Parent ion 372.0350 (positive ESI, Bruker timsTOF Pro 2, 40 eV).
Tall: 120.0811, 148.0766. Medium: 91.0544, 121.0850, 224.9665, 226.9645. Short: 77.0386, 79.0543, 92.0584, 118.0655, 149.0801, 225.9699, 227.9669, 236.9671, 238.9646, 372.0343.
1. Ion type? [M+H]+
2. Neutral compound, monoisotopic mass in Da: 371.0269
3. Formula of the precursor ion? C17H15BrN3O2+
4. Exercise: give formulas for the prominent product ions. 224.9665 C8H6BrN2O+, 148.0766 C9H10NO+, 120.0811 C8H10N+
5. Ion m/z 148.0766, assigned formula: C9H10NO+
6. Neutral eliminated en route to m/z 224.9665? C9H9NO
7. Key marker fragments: 77.0386 = phenyl
8. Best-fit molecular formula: C17H14BrN3O2
9. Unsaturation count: 12
10. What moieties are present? amide; benzene ring; pyrimidine; aryl bromide
11. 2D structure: CN(C(=O)Cn1cnc2ccc(Br)cc2c1=O)c1ccccc1
